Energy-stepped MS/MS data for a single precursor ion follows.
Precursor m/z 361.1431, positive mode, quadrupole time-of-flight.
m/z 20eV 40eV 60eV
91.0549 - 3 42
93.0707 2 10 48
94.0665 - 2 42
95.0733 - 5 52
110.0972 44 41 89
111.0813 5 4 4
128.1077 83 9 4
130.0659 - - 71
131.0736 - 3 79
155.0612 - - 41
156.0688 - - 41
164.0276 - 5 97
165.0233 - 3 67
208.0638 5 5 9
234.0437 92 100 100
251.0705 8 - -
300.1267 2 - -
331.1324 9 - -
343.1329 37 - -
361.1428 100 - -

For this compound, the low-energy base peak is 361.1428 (C18H22ClN4O2+) and the high-energy base peak is 234.0437 (C11H9ClN3O+).
1. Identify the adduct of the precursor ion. [M+H]+
2. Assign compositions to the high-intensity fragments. 343.1329 C18H20ClN4O+, 234.0437 C11H9ClN3O+, 156.0688 C10H8N2+, 155.0612 C10H7N2+, 128.1077 C7H14NO+, 110.0972 C7H12N+, 95.0733 C6H9N+, 94.0665 C6H8N+
3. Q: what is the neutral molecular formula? C18H21ClN4O2
4. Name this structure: 1-[1-(3-chlorophenyl)-5-methyl-1H-pyrazol-3-yl]-3-{2,2-dimethyl-3-oxabicyclo[3.1.0]hexan-1-yl}urea
5. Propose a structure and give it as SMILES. Cc1cc(NC(=O)NC23CC2COC3(C)C)nn1-c1cccc(Cl)c1
